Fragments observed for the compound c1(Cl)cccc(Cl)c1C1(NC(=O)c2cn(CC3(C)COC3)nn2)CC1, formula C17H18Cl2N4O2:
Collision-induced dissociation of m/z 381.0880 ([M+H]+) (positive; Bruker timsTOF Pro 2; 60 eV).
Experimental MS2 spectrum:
big peaks:
115.055, 150.023, 149.016
small peaks:
114.047, 184.993, 158.977
CCS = 272.6
